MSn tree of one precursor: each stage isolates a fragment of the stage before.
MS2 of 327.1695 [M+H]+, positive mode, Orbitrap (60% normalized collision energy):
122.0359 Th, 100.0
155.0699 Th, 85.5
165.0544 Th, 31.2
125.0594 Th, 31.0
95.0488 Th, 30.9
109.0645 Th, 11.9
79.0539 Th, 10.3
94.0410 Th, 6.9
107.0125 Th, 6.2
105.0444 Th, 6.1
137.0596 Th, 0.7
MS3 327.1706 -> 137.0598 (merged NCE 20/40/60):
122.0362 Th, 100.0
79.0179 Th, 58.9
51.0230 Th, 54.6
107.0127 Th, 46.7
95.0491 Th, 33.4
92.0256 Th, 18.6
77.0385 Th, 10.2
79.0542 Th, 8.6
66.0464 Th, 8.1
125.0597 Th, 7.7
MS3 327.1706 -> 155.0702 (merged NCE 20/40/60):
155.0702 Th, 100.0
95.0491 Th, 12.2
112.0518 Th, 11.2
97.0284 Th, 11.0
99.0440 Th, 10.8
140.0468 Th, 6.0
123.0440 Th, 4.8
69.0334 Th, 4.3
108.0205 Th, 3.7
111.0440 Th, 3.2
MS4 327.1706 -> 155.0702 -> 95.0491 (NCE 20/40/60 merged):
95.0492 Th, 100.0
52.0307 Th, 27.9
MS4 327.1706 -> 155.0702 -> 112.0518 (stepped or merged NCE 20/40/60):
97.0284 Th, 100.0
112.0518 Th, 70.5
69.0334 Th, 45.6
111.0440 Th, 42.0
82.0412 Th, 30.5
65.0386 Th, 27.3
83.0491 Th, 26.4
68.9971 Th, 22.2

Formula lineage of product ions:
C19H23N2O3+ -(C11H14N2O)-> C8H9O2+
Formula	C19H22N2O3
Name	1-(3,5-dimethoxybenzoyl)-N-phenylpyrrolidin-3-amine
Smiles	COc1cc(OC)cc(C(=O)N2CCC(Nc3ccccc3)C2)c1
